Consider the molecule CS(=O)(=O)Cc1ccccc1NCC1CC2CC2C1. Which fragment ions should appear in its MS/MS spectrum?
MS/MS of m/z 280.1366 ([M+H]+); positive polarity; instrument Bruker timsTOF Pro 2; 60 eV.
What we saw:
LARGE (>30%): [91.0542 [C7H7+]; 117.0575 [C8H7N+]; 118.0653 [C8H8N+]; 120.0809 [C8H10N+]; 130.0656 [C9H8N+]; 144.0811 [C10H10N+]; 158.0969 [C11H12N+]]
MEDIUM (5-30%): [143.0733 [C10H9N+]]
CCS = 165.5
